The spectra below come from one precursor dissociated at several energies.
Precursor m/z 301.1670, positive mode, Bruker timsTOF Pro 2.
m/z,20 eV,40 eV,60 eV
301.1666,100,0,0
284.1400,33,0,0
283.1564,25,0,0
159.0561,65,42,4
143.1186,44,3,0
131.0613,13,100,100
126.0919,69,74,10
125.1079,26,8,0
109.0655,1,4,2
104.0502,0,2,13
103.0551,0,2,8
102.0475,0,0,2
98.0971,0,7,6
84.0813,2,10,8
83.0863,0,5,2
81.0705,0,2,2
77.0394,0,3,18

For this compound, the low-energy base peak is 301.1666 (C16H21N4O2+) and the high-energy base peak is 131.0613 (C8H7N2+).
{"adduct": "[M+H]+", "fragments": "284.1400 C16H18N3O2+; 283.1564 C16H19N4O+; 159.0561 C9H7N2O+; 143.1186 C7H15N2O+; 131.0613 C8H7N2+; 126.0919 C7H12NO+; 125.1079 C7H13N2+; 77.0394 C6H5+", "formula": "C16H20N4O2", "smiles": "CC1(C)NC(=O)CCC1NC(=O)Cc1ccc2cn[nH]c2c1", "name": "N-(2,2-dimethyl-6-oxopiperidin-3-yl)-2-(1H-indazol-6-yl)acetamide"}
